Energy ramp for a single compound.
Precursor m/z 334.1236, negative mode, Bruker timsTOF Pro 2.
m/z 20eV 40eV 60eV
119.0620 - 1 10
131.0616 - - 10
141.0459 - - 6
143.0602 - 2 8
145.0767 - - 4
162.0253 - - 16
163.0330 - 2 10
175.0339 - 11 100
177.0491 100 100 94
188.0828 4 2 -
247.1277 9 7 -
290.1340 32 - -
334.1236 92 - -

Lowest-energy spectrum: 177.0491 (C9H9N2S-) on top. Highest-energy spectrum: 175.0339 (C9H7N2S-) on top.
Q: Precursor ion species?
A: [M-H]-
Q: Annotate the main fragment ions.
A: 290.1340 C15H20N3OS-, 177.0491 C9H9N2S-, 175.0339 C9H7N2S-, 163.0330 C8H7N2S-
Q: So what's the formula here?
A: C16H21N3O3S
Q: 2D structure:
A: c12nc(C)nc(C)c1c(C)c(C(=O)NC(C)(CCC)C(=O)O)s2
Q: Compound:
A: 2-methyl-2-({2,4,5-trimethylthieno[2,3-d]pyrimidin-6-yl}formamido)pentanoic acid
